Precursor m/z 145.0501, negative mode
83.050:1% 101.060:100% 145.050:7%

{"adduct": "[M-H]-", "neutral_mass": "146.0579", "formula": "C6H10O4", "fragments": "101.060 C5H9O2-", "neutral_losses": "CO2 (carbon dioxide) to 101.060", "class": "Fatty acids and conjugates", "name": "2,2-DIMETHYLSUCCINIC ACID", "smiles": "CC(C)(CC(=O)O)C(=O)O", "instrument": "Orbitrap ID-X", "collision_energy": "30% (normalized)"}
